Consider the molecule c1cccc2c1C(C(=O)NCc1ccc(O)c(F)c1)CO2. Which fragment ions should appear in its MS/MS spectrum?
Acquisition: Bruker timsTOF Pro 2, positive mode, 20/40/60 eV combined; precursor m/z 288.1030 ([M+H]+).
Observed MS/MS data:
strong (>30%): 125.0405 [C7H6FO+]
medium (5-30%): 119.0499 77.0389 [C6H5+] 91.0549 164.0715 105.0344
weak (<5%): 176.0715 131.0497 [C9H7O+]
CCS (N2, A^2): 166.0
